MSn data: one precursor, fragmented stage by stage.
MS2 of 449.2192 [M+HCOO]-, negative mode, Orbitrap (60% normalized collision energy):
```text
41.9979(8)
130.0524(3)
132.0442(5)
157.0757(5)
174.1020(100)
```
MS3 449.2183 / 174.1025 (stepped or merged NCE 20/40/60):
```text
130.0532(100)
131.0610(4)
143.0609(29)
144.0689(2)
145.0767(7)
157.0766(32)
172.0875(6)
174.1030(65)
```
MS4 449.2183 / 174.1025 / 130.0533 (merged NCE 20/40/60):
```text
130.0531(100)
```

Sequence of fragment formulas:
C25H29N4O4-, minus C15H17NO4 gives C10H12N3-, minus C2H6N gives C8H6N2-
1. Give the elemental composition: C24H28N4O2
2. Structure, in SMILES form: CC(C)CC(C(=O)NCCCc1nc2ccccc2[nH]1)N1Cc2ccccc2C1=O
